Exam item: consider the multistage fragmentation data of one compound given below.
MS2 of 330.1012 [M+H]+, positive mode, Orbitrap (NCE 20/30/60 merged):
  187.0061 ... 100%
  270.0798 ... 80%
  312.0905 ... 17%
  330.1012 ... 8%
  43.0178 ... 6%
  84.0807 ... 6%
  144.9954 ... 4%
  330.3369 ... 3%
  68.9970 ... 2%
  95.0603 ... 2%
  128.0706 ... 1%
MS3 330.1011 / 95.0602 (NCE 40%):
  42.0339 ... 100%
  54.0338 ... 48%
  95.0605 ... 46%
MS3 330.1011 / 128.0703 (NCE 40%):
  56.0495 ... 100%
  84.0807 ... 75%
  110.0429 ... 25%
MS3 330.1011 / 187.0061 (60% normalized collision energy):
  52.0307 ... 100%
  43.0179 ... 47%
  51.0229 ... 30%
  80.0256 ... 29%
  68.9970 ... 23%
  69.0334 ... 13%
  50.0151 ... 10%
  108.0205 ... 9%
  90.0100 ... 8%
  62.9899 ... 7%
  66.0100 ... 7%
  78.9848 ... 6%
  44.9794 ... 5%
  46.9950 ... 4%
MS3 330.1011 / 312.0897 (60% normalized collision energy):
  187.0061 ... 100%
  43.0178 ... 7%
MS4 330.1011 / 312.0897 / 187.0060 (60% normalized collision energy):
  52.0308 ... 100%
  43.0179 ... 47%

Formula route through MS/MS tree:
C14H20NO6S+, minus C8H10O4S gives C6H10NO2+
C14H20NO6S+, minus C7H13NO2 gives C7H7O4S+
C14H20NO6S+, minus H2O gives C14H18NO5S+, minus C7H11NO gives C7H7O4S+
Formula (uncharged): C14H19NO6S. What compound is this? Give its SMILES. Cc1oc(C(=O)N2CCCCC2CC(=O)O)cc1S(C)(=O)=O.
